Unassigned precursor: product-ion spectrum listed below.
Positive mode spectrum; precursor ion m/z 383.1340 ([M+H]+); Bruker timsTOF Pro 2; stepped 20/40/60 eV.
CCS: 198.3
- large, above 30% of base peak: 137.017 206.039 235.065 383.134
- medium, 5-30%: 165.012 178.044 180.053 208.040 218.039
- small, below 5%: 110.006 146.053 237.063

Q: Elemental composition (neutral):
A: C20H19FN4OS
Q: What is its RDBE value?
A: 13
Q: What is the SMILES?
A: Cc1nc(N)c2c(C)c(C(=O)N3CC=C(c4ccccc4F)CC3)sc2n1
